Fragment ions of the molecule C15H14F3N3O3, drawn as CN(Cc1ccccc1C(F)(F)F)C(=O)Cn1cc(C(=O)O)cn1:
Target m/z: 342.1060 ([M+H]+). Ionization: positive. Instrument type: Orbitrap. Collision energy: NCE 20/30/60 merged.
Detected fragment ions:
# STRONG (over 30%)
159.0415
# MEDIUM (5 to 30%)
109.0447, 150.0713, 298.1165, 342.1058
# WEAK (up to 5%)
125.0345, 135.0440, 139.0354, 166.0611, 199.0665, 239.0789, 258.1036
